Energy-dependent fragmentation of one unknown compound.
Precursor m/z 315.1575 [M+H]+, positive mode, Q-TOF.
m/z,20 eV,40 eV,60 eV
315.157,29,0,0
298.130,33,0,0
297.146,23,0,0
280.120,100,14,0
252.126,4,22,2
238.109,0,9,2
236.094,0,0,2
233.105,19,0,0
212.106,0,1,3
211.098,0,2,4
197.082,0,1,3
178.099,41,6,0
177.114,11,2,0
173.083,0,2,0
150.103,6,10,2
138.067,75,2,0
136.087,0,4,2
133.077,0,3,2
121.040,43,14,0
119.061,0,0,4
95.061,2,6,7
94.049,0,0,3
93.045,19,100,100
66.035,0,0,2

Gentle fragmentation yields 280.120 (C15H14N5O+) as the main ion, while stronger fragmentation makes 93.045 (C5H5N2+) the main ion.
FORMULA: C15H18N6O2
SMILES: Cn1nccc1C1NC(=O)CCC1NC(=O)c1cccc(N)n1
